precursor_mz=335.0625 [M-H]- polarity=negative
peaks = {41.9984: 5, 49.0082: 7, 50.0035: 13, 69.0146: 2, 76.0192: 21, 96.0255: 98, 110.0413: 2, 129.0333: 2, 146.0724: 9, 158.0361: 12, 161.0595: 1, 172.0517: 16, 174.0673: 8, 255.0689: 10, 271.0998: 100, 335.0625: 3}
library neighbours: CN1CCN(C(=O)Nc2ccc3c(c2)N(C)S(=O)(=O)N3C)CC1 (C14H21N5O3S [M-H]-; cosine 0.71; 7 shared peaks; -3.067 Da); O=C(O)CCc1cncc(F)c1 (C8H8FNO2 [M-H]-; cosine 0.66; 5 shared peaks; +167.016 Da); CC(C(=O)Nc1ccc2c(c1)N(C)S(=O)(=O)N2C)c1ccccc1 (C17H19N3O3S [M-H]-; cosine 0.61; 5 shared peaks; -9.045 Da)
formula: C14H13FN4O3S
rdbe: 10
smiles: CN1c2ccc(NC(=O)c3cncc(F)c3)cc2N(C)S1(=O)=O
instrument: Orbitrap ID-X, MSn scans merged into one pseudo-MS2
collision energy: stepped or merged NCE 15/20/40/60
